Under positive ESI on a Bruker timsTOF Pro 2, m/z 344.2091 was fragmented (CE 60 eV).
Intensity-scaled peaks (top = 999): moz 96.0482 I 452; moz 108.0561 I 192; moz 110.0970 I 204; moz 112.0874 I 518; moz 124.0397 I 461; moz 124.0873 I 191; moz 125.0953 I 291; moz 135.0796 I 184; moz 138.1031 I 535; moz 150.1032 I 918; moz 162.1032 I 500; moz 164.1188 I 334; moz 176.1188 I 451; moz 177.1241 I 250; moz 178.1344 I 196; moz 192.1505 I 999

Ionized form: [M+H]+. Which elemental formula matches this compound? C18H25N5O2. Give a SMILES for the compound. Cc1cc(CC(=O)N2CC(c3nc(C(C)C)n[nH]3)C(C3CC3)C2)no1.
